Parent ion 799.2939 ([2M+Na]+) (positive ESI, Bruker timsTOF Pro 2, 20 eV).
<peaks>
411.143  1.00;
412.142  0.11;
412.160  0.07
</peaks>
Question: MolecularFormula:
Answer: C22H20N4O3
